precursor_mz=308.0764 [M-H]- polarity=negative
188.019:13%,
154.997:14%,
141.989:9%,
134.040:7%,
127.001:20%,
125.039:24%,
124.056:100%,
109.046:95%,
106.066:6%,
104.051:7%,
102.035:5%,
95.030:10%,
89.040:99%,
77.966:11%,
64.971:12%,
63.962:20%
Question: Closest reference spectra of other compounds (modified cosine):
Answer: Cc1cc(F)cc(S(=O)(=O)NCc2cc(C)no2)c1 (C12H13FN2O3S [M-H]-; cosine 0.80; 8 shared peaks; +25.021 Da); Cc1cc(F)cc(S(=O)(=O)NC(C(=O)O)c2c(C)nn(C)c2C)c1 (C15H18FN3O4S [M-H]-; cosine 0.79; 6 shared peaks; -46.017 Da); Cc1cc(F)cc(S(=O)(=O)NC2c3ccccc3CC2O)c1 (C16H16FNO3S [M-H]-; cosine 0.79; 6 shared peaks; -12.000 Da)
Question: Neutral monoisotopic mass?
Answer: 309.0835
Question: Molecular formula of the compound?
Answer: C15H16FNO3S
Question: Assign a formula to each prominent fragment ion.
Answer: 188.019 C7H7FNO2S-, 127.001 C6H4FS-, 109.046 C7H6F-, 95.030 C6H4F-, 89.040 C7H5-, 77.966 NO2S-, 64.971 HO2S-, 63.962 O2S-
Question: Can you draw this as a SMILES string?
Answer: Cc1c(F)cccc1S(=O)(=O)NCc1cccc(CO)c1
Question: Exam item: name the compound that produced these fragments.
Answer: 3-fluoro-N-{[3-(hydroxymethyl)phenyl]methyl}-2-methylbenzene-1-sulfonamide
Question: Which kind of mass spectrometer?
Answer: Bruker timsTOF Pro 2
Question: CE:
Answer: 60 eV
Question: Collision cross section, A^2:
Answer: 168.9
